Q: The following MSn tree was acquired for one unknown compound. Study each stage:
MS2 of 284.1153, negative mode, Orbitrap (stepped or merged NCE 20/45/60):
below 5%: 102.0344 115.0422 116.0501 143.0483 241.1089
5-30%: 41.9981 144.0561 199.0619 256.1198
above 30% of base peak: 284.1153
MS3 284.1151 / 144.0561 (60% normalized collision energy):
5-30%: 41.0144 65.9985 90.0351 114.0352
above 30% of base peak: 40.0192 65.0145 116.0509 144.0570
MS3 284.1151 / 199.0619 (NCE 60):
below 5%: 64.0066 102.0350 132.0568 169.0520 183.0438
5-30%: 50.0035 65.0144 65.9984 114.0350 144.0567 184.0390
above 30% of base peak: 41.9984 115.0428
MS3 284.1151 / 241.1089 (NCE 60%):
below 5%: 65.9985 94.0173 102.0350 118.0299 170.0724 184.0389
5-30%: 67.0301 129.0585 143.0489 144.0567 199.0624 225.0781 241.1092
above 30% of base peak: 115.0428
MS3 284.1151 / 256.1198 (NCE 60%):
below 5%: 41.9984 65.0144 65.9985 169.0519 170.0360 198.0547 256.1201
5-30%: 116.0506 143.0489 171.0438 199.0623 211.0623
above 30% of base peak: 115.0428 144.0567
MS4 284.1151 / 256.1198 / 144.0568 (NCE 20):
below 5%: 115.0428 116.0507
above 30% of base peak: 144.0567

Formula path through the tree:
C14H14N5O2-, minus C6H8N2O2 gives C8H6N3-
C14H14N5O2-, minus C4H7NO gives C10H7N4O-
C14H14N5O2-, minus CHNO gives C13H13N4O-
C14H14N5O2-, minus CO gives C13H14N5O-, minus C5H8N2O gives C8H6N3-
{"adduct": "[M-H]-", "formula": "C14H15N5O2", "smiles": "O=C1CN(C(=O)c2cn[nH]c2-c2ccncc2)CCCN1"}
